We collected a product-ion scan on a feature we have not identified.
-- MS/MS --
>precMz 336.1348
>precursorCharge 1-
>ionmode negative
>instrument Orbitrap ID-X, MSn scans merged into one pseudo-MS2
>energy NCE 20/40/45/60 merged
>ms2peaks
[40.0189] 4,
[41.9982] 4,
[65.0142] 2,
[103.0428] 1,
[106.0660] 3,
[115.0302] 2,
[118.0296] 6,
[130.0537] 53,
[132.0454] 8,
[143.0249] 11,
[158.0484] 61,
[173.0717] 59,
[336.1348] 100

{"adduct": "[M-H]-", "formula": "C19H19N3O3", "smiles": "COc1cccc(-c2cc(C(=O)Nc3cc(CO)ccc3C)[nH]n2)c1"}
